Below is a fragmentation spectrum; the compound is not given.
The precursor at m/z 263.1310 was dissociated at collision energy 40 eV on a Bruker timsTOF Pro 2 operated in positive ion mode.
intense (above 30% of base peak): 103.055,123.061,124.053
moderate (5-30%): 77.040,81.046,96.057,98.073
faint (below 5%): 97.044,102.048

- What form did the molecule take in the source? [M+H]+
- Provide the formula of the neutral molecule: C13H15FN4O
- Any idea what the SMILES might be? Cc1cc(NC(=O)NCCc2ccc(F)cc2)[nH]n1
- Exam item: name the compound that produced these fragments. 1-[2-(4-fluorophenyl)ethyl]-3-(3-methyl-1H-pyrazol-5-yl)urea
